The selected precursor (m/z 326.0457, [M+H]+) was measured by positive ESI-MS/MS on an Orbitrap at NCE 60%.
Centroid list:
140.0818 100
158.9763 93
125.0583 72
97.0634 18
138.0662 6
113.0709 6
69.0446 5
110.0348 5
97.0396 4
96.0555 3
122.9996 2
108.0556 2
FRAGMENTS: 158.9763 C7H5Cl2+; 140.0818 C6H10N3O+; 138.0662 C6H8N3O+; 125.0583 C5H7N3O+; 97.0634 C4H7N3+; 97.0396 C4H5N2O+; 96.0555 C4H6N3+; 69.0446 C3H5N2+
FORMULA: C14H13Cl2N3O2
SMILES: COc1cnc(N(C)C(=O)Cc2c(Cl)cccc2Cl)nc1
